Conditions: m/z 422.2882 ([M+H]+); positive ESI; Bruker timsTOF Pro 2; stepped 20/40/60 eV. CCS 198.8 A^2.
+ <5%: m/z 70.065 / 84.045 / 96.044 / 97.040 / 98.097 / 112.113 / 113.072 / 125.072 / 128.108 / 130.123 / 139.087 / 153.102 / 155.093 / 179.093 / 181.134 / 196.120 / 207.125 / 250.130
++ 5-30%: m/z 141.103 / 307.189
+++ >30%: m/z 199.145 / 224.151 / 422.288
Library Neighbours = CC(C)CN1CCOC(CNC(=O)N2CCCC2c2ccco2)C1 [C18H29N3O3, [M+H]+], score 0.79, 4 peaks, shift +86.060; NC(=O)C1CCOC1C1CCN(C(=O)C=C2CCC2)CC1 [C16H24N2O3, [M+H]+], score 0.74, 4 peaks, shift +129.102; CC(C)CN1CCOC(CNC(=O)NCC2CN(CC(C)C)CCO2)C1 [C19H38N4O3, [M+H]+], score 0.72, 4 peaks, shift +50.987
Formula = C20H35N7O3
Fragments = 224.151 C10H18N5O+; 199.145 C10H19N2O2+; 141.103 C7H13N2O+
Smiles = CC1CN(CCCNC(=O)N2CCC(N(C)Cc3cc(=O)[nH]c(N)n3)C2)CC(C)O1
